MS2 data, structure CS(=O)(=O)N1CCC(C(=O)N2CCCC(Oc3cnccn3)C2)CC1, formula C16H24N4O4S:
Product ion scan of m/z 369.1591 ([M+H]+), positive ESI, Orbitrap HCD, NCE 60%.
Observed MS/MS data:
peakList <- data.frame(Mz = c(84.080, 162.058, 108.011, 56.049, 118.065),
  h = c(1000, 203, 51, 45, 32),
  ann = c("C5H10N+", "C6H12NO2S+", "C2H6NO2S+", "C3H6N+", "C8H8N+"))
